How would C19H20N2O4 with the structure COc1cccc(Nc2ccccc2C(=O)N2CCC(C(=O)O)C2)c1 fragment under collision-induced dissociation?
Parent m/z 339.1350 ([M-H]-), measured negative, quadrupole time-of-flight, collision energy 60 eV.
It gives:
154.0662 31
181.0532 216
182.0609 999
207.0557 58
208.0636 35
210.0552 26
223.0877 27
